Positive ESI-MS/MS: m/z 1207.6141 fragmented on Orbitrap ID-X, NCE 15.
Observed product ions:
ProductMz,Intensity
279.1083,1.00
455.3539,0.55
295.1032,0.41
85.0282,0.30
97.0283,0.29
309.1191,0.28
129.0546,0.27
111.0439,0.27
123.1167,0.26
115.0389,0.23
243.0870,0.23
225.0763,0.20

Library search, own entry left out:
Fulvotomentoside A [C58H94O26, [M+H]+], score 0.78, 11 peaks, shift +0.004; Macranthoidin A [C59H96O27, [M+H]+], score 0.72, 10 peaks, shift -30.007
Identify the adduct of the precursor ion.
[M+H]+
Which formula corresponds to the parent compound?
C58H94O26
Write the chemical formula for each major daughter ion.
455.3539 C30H47O3+, 129.0546 C6H9O3+, 115.0389 C5H7O3+, 111.0439 C6H7O2+, 97.0283 C5H5O2+, 85.0282 C4H5O2+
RDB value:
12
What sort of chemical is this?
Triterpenoids
Which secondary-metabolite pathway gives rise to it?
Terpenoids > Triterpenoids
What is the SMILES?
CC(C)=CC1CC(C)(O)C2C3CCC4C5(C)CCC(OC6OCC(O)C(OC7OC(COC8OC(CO)C(O)C(O)C8O)C(O)C(O)C7OC7OCC(O)C(O)C7O)C6OC6OC(C)C(O)C(O)C6O)C(C)(C)C5CCC4(C)C34COC2(C4)O1
Substance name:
Jujuboside A
